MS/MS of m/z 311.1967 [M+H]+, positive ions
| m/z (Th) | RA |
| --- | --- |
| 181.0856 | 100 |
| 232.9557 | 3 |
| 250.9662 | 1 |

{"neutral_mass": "310.1893", "formula": "C16H26N2O4", "fragments": "181.0856 C10H13O3+", "name": "2-(morpholin-4-yl)-N-(2,4,5-trimethoxybenzyl)ethanamine", "smiles": "COc1cc(CNCCN2CCOCC2)c(OC)cc1OC", "instrument": "Orbitrap ID-X", "collision_energy": "NCE 15%"}
